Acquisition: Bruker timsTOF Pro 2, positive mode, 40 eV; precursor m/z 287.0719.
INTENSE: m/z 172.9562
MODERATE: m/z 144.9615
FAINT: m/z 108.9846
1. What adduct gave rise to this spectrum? [M+H]+
2. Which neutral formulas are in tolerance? C13H16Cl2N2O (+2.3 ppm), C12H10N6OS (+3.3 ppm), C19H10O3 (+5.7 ppm), C6H10ClF3N8 (-8.0 ppm), C10H20Cl2N2OS (-9.5 ppm); 50 CHNOPSFCl formulas within 10 ppm
3. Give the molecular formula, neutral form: C13H16Cl2N2O
4. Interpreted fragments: 172.9562 C7H3Cl2O+; 144.9615 C6H3Cl2+
5. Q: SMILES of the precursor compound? c1cc(Cl)c(C(=O)N2CCC(CNC)C2)c(Cl)c1
